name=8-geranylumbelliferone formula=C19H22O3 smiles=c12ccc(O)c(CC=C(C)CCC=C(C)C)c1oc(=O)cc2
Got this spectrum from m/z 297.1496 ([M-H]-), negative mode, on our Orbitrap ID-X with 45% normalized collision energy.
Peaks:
mz,intensity
145.029,14
146.037,6
173.024,8
174.032,100
183.081,6
187.040,4
213.055,22
227.071,8
228.079,4
297.148,21
